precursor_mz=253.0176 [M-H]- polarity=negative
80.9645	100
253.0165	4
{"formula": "C11H10O5S", "class": "Benzenoids > Naphthalenes > Naphthoquinones", "smiles": "CC1(S(=O)(=O)O)CC(=O)c2ccccc2C1=O", "name": "Menadione bisulfite", "instrument": "Orbitrap ID-X", "collision_energy": "20% (normalized)"}
